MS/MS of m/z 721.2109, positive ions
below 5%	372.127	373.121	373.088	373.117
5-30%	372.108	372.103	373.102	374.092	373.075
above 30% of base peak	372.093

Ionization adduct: [2M+Na]+
Neutral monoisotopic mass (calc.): 349.1096
Which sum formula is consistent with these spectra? C16H19N3O4S
Which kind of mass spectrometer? Bruker timsTOF Pro 2
Energy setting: 60 eV
Collision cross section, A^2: 247.2
